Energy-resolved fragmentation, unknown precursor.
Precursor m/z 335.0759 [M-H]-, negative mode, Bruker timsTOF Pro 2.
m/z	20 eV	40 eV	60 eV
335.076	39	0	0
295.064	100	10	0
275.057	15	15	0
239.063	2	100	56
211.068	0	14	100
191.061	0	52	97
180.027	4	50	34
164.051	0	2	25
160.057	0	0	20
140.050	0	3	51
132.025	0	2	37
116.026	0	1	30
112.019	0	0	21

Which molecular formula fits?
C15H11F3N4O2
SMILES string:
O=C(NC(c1ccccc1)C(F)(F)F)c1ccc2n[nH]c(=O)n2c1
Compound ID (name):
3-oxo-N-(2,2,2-trifluoro-1-phenylethyl)-2H,3H-[1,2,4]triazolo[4,3-a]pyridine-6-carboxamide
